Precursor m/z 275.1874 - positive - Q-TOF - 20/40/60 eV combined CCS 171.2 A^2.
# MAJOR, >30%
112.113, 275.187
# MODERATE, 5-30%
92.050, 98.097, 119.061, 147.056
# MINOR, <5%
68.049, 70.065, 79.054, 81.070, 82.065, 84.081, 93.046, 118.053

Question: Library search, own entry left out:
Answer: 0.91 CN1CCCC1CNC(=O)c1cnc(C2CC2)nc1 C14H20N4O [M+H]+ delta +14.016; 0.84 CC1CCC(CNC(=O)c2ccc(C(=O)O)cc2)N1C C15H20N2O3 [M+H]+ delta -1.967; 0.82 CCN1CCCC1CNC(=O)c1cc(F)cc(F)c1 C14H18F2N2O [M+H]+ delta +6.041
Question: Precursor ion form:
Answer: [M+H]+
Question: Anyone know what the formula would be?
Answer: C15H22N4O
Question: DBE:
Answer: 7
Question: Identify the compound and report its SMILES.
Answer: CC1CCC(CNC(=O)c2cnc(C3CC3)nc2)N1C
